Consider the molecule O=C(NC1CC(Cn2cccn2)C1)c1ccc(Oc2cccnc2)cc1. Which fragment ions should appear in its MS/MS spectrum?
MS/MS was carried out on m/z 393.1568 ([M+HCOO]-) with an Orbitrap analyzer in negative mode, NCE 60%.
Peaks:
**big peaks** 44.9978
**mid-size peaks** 94.0296, 170.0614, 239.0835
**small peaks** 212.0724
